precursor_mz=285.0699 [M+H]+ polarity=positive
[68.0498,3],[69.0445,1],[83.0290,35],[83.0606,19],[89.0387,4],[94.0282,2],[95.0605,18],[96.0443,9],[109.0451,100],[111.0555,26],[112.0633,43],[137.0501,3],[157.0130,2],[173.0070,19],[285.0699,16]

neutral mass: 284.0631
candidate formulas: C12H13FN2O3S (-1.6 ppm), C9H11F3N2O5 (+2.2 ppm), C7H13F5N2O2S (+2.9 ppm); 45 CHNOPSFCl formulas within 10 ppm
formula: C12H13FN2O3S
diagnostic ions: 109.0451 = fluorobenzyl
smiles: c1oncc1CCNS(=O)(=O)c1cc(C)cc(F)c1
name: 3-fluoro-5-methyl-N-[2-(1,2-oxazol-4-yl)ethyl]benzene-1-sulfonamide
instrument: Bruker timsTOF Pro 2
collision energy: 20/40/60 eV combined
ccs: 165.4
